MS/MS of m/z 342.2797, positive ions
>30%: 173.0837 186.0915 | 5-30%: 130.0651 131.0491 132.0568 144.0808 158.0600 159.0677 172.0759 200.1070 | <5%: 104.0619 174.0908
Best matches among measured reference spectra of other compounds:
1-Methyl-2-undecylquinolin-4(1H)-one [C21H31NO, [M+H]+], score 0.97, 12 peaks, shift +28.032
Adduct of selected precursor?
[M+H]+
Give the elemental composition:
C23H35NO
Precursor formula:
C23H36NO+
Label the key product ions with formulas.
186.0915 C12H12NO+; 173.0837 C11H11NO+; 172.0759 C11H10NO+; 158.0600 C10H8NO+; 144.0808 C10H10N+
Any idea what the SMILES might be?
CCCCCCCCCCCCCc1cc(=O)c2ccccc2n1C
So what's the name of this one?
Dihydroevocarpine
Instrument:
Orbitrap ID-X
Energy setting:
75% (normalized)
